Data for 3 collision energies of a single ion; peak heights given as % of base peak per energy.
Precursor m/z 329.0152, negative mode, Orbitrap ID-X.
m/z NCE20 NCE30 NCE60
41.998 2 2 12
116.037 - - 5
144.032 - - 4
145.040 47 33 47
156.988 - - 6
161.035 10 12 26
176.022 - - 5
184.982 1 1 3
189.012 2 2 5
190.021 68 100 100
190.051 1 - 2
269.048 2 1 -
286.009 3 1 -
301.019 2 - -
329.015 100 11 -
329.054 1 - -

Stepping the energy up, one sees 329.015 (C16H10ClN2O2S-) lose its lead to 190.021 (C9H6N2OS-).
Precursor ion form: [M-H]-
Annotated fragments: 190.021 C9H6N2OS-; 145.040 C8H5N2O-; 41.998 CNO-
From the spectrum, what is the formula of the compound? C16H11ClN2O2S
Connectivity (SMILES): O=C(CSc1nc(=O)c2ccccc2[nH]1)c1ccc(Cl)cc1
